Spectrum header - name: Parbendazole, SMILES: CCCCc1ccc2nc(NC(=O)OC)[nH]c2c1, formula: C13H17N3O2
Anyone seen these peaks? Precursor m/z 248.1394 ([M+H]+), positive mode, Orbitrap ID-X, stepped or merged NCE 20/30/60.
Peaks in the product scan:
strong (>30%): 248.1396 216.1134
medium (5-30%): 173.0584 160.0505 145.0634
weak (<5%): 57.0699 41.0386
